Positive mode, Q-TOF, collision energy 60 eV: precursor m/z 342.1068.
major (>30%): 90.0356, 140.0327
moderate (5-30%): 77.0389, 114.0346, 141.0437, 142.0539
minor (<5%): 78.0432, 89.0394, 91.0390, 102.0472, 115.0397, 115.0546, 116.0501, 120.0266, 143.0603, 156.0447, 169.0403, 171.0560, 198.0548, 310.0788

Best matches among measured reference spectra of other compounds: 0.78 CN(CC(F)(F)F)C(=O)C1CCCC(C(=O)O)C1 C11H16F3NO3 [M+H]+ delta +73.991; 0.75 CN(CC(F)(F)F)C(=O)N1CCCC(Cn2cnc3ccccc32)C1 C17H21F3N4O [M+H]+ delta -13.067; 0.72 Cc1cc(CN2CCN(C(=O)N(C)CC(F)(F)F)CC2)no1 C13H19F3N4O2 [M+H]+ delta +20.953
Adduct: [M+H]+
Molecule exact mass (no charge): 341.0987
Predicted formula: C15H14F3N3O3
Can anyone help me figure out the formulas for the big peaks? 156.0447 C10H6NO+, 141.0437 C9H5N2+, 140.0327 C4H5F3NO+, 77.0389 C6H5+
Can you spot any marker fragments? 77.0389 = phenyl
Tentative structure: COC(=O)c1cc(C(=O)N(C)CC(F)(F)F)n(-c2ccccc2)n1
